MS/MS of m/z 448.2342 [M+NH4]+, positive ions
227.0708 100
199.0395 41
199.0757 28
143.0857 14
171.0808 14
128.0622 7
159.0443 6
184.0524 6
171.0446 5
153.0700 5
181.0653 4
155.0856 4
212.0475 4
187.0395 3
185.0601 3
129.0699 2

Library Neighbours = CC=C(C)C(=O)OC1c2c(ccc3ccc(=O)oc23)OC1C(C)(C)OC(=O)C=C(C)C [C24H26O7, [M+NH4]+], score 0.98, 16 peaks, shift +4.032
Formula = C24H30O7
Fragments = 227.0708 C14H11O3+, 199.0757 C13H11O2+, 199.0395 C12H7O3+, 184.0524 C12H8O2+, 181.0653 C13H9O+, 171.0808 C12H11O+, 171.0446 C11H7O2+, 159.0443 C10H7O2+
Class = Furanocoumarins
Np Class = Shikimates and Phenylpropanoids / Coumarins / Furocoumarins
Smiles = CC(C)CC(=O)OC1c2c(ccc3ccc(=O)oc23)OC1C(C)(C)OC(=O)CC(C)C
Name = Athamantin
Instrument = Orbitrap ID-X
Collision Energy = NCE 60%
